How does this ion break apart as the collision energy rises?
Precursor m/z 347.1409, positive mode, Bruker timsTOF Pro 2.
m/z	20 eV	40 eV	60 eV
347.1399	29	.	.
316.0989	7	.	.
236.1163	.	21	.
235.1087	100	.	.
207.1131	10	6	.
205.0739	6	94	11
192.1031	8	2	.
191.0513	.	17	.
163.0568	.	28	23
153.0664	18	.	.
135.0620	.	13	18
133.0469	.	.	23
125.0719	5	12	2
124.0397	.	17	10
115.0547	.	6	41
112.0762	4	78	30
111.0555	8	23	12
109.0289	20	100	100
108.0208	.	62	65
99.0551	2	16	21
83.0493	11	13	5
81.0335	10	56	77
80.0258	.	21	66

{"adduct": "[M+H]+", "fragments": "207.1131 C11H15N2O2+, 191.0513 C11H8FO2+, 163.0568 C10H8FO+, 124.0397 C6H6NO2+, 112.0762 C6H10NO+, 111.0555 C5H7N2O+, 109.0289 C6H5O2+, 108.0208 C6H4O2+", "formula": "C18H19FN2O4", "smiles": "CN1CC(NC(=O)c2ccc(COc3ccc(F)cc3)o2)CCC1=O"}
